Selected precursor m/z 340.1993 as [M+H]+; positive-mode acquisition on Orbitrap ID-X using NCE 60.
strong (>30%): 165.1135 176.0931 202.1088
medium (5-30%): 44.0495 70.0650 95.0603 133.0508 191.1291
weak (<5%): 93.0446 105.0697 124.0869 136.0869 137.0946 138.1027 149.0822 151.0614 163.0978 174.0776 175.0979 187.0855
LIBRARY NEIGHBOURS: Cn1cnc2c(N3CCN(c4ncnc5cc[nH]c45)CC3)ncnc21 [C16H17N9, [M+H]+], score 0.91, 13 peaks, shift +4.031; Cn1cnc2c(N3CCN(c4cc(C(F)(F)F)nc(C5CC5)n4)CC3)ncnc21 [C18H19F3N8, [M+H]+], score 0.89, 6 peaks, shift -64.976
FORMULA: C16H21N9
FRAGMENTS: 202.1088 C10H12N5+, 191.1291 C10H15N4+, 176.0931 C8H10N5+, 165.1135 C8H13N4+, 149.0822 C7H9N4+, 133.0508 C6H5N4+, 70.0650 C4H8N+, 44.0495 C2H6N+
SMILES: CN(C)c1cc(N2CCN(c3ncnc4c3cnn4C)CC2)ncn1
